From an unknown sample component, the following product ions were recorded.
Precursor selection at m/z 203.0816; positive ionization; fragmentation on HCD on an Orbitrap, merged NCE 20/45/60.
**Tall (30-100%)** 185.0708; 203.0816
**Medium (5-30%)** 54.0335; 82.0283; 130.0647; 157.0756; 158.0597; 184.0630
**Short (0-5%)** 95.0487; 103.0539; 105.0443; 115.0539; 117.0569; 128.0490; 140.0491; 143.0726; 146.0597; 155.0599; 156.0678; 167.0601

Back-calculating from [M+H]+, 203.0816 - 1.0073 yields a neutral mass of 202.0743 Da.
There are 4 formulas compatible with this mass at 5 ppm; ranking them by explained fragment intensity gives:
C11H10N2O2 +0.5 ppm, 98%
C6H11ClN6 +4.7 ppm, 3%
C8H14ClF3 +3.5 ppm, 0%
C6H13F3N2S -4.1 ppm, 0%
Anyone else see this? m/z 185.0708 fits C11H9N2O+ from C11H10N2O2 but nothing from C6H11ClN6.
Fragment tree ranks C11H10N2O2 first (+0.5 ppm, RDBE 8).
MS2 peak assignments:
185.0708 C11H9N2O+, loss of water (H2O)
184.0630 C11H8N2O+, loss of H3O
167.0601 C11H7N2+, loss of two waters (H4O2)
158.0597 C10H8NO+, loss of CH3NO
157.0756 C10H9N2+, loss of CH2O2
The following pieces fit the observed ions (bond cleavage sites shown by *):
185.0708 *C1CCn2c1nc1ccccc1c2=O
184.0630 *C1CCn2c1nc1ccccc1c2=O
Chemical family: Diazanaphthalenes / Benzodiazines
Reported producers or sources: Justicia adhatoda, Peganum harmala, Peganum nigellastrum and others
Thus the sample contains Vasicinone (C11H10N2O2), drawn as O=c1c2ccccc2nc2n1CCC2O.
